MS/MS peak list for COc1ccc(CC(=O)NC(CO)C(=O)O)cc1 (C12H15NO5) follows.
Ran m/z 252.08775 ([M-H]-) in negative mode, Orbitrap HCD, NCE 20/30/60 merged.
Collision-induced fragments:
252.08731:78(C12H14NO5-) 222.07670:69(C11H12NO4-) 190.08685:28(C11H12NO2-) 132.02120:41(C8H4O2-) 106.04197:44(C7H6O-) 104.03488:1000(C3H6NO3-) 74.02429:486(C2H4NO2-) 72.00865:49(C2H2NO2-) 41.99810:26(CNO-)
